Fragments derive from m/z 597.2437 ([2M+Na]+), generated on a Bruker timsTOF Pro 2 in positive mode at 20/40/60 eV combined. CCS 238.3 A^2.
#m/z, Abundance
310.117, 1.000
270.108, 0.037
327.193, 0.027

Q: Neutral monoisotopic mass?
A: 287.1270
Q: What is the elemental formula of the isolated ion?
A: C30H34N6NaO6+
Q: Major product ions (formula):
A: 310.117 C15H17N3NaO3+
Q: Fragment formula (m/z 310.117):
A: C15H17N3NaO3+
Q: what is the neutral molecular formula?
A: C15H17N3O3
Q: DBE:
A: 9
Q: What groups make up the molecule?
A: amide, alcohol, pyridine, pyrimidine
Q: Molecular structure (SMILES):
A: O=C(c1cnc2ccccn2c1=O)N(CCO)C1CCC1
